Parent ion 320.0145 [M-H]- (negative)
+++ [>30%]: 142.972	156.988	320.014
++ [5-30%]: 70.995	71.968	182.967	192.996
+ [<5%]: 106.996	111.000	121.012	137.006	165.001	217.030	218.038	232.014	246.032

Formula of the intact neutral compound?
C15H12ClNO3S
Rings/DBs:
10
Structure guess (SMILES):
O=C(CSc1ccc(Cl)cc1)Nc1ccc2c(c1)OCO2
Instrument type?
Orbitrap ID-X, MSn scans merged into one pseudo-MS2
CE:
merged NCE 20/30/40/60
